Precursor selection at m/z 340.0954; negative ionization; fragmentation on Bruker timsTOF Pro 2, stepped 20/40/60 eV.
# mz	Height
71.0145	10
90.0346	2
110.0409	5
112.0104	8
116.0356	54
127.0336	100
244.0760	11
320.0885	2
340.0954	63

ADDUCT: [M-H]-
NEUTRAL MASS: 341.1021
CANDIDATE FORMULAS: C12H18F3N3O3S (+1.7 ppm), C17H15N3O5 (+4.4 ppm), C13H25FNO2PS2 (-6.3 ppm), C10H12FN9O4 (+8.9 ppm), C15H21ClN3O2P (-9.7 ppm); 76 CHNOPSFCl formulas within 10 ppm
FORMULA: C12H18F3N3O3S
FRAGMENTS: 244.0760 C9H14N3O3S-, 127.0336 C5H7N2S-, 116.0356 C4H6NO3-, 112.0104 C4H4N2S-, 71.0145 C3H3O2-
SMILES: Cc1nc(NC(=O)N(CCC(F)(F)F)CC(O)CO)sc1C
NAME: 3-[(2S)-2,3-dihydroxypropyl]-1-(4,5-dimethyl-1,3-thiazol-2-yl)-3-(3,3,3-trifluoropropyl)urea
